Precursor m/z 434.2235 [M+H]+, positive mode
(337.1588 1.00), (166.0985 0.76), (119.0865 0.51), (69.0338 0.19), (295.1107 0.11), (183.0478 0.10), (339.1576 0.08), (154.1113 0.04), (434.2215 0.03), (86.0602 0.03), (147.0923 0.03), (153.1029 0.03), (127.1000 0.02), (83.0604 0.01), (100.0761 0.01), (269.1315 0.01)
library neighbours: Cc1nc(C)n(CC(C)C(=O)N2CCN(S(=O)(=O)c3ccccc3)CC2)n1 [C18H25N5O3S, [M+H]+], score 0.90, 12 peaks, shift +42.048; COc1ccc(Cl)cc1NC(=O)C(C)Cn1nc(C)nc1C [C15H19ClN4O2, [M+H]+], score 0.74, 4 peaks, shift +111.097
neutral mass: 433.2148
formula: C21H31N5O3S
precursor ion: C21H32N5O3S+
fragments: 337.1588 C17H25N2O3S+, 295.1107 C14H19N2O3S+, 166.0985 C8H12N3O+, 119.0865 C9H11+, 69.0338 C4H5O+
groups: amide, sulfonamide, benzene ring, piperazine
smiles: Cc1cc(C)c(S(=O)(=O)N2CCN(C(=O)CC(C)n3nc(C)nc3C)CC2)c(C)c1
instrument: Bruker timsTOF Pro 2
collision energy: 40 eV
ccs: 194.8
